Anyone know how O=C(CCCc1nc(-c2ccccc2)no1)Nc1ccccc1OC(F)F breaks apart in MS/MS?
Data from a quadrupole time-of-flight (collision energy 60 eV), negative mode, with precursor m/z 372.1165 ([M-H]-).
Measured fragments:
LARGE, > 30 %: 108.045 [C6H6NO-] 118.030 [C7H4NO-]
MEDIUM, 5–30 %: 107.038 [C6H5NO-] 90.035 [C6H4N-]
SMALL, ≤ 5 %: 134.025 [C7H4NO2-]
CCS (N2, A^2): 193.1
